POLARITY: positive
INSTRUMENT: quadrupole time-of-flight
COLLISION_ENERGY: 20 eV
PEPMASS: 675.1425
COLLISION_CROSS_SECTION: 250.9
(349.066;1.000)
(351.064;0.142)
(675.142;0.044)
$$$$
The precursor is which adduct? [2M+Na]+. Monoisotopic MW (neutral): 326.0759. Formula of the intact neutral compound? C14H18N2O3S2.
